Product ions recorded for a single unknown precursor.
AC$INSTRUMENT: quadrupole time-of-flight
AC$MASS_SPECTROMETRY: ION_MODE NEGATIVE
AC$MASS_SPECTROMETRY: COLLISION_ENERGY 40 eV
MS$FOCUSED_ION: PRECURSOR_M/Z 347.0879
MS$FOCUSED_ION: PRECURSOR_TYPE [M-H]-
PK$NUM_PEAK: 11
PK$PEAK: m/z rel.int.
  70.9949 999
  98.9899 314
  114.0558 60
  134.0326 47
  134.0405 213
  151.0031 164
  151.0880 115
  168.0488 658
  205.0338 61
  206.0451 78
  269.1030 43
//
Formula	C17H17FN2O3S
Smiles	Cc1nc(Cc2ccc(F)cc2)sc1C(=O)N1CCCC1C(=O)O
